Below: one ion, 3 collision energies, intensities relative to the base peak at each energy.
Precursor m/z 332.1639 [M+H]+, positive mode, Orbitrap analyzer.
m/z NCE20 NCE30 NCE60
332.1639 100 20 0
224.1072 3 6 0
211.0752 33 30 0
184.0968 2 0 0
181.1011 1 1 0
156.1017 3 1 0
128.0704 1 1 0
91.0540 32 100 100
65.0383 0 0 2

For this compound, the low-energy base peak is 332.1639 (C22H22NO2+) and the high-energy base peak is 91.0540 (C7H7+).
FRAGMENTS: 211.0752 C14H11O2+, 91.0540 C7H7+
FORMULA: C22H21NO2
SMILES: CN(Cc1ccccc1)C(=O)c1ccc(OCc2ccccc2)cc1
NAME: N-benzyl-4-(benzyloxy)-N-methylbenzamide
